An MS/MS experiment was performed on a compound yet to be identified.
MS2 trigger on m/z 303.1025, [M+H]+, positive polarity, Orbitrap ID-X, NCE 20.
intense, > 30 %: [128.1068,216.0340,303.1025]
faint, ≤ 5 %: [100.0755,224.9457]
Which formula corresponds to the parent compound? C14H20Cl2N2O
Moieties: secondary amine; tertiary amine; benzene ring; morpholine; aryl chloride
Structure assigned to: N-(2,6-dichlorobenzyl)-3-(morpholin-4-yl)propan-1-amine
Structure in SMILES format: Clc1cccc(Cl)c1CNCCCN1CCOCC1
